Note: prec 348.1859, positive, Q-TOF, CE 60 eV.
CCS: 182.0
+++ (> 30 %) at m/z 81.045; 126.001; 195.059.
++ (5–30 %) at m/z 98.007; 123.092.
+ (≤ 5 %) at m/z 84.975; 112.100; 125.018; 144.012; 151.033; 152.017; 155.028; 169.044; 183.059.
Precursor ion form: [M+H]+. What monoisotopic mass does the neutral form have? 347.1780. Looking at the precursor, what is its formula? C17H26N5OS+. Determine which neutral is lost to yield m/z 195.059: C8H15N3. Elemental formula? C17H25N5OS. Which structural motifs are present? amide; tertiary amine; imidazole; thiazole. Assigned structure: Cc1nc(C(=O)N2CCCN(Cc3nccn3C(C)C)CC2)cs1.
